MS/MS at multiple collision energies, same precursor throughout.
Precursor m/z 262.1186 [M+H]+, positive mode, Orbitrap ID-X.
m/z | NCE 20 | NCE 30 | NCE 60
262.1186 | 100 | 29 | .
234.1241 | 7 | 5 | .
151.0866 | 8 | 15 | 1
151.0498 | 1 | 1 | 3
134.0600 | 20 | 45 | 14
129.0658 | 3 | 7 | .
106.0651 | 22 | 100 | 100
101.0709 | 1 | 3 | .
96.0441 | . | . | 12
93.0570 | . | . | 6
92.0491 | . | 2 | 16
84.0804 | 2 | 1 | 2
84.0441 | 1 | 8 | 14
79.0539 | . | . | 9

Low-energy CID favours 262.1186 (C13H16N3O3+), whereas high-energy CID favours 106.0651 (C7H8N+).
1. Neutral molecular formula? C13H15N3O3
2. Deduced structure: O=C1CCC(NC(=O)CCc2cccnc2)C(=O)N1
